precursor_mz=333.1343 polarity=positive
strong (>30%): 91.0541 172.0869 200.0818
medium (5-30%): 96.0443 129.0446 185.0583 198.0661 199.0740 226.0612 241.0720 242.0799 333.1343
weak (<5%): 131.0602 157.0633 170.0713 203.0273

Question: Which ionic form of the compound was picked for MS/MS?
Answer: [M+H]+
Question: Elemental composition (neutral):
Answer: C19H16N4O2
Question: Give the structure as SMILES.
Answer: c1cccc(CNC(=O)c2cc3c(=O)n4ccccc4nc3n2C)c1
Question: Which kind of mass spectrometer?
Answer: Orbitrap ID-X
Question: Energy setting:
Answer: 60% (normalized)
